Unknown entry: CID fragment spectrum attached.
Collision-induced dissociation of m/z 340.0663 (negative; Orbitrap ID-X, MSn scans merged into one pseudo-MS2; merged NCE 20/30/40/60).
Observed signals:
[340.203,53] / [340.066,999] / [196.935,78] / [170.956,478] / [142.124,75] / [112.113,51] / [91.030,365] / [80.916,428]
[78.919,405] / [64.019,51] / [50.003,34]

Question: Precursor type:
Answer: [M-H]-
Question: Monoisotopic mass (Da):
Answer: 341.0739
Question: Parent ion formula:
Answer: C14H19BrN3O2-
Question: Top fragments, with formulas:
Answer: 196.935 C6H2BrN2O-; 170.956 C5H4BrN2-; 142.124 C8H16NO-; 91.030 C5H3N2-; 78.919 Br-
Question: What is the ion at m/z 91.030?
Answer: C5H3N2-
Question: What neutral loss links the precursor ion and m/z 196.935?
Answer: C8H17NO
Question: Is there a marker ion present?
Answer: 78.919 = bromide
Question: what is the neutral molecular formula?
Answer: C14H20BrN3O2
Question: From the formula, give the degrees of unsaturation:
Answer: 6
Question: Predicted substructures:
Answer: urea, pyridine, morpholine, aryl bromide
Question: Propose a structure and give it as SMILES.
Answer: CC(C)CC1COCCN1C(=O)Nc1ccncc1Br
